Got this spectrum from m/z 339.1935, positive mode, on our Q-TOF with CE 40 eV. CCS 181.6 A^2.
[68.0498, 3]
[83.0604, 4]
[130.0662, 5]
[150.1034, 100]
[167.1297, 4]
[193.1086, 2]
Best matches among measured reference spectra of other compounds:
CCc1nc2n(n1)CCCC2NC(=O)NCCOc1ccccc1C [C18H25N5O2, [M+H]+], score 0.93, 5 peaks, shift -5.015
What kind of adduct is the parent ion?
[M+H]+
Formulas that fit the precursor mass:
C10H24ClFN10 (+1.3 ppm), C18H22N6O (+2.1 ppm), C16H32FO2PS (+5.2 ppm), C17H29F3OS (-8.6 ppm); 35 CHNOPSFCl formulas within 10 ppm
Candidate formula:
C18H22N6O
Peak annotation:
167.1297 C8H15N4+; 150.1034 C8H12N3+; 130.0662 C9H8N+
Groups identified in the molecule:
nitrile, urea, benzene ring
Name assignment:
1-[1-(3-cyanophenyl)ethyl]-3-{2-ethyl-5H,6H,7H,8H-[1,2,4]triazolo[1,5-a]pyridin-8-yl}urea
Tentative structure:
CCc1nc2n(n1)CCCC2NC(=O)NC(C)c1cccc(C#N)c1
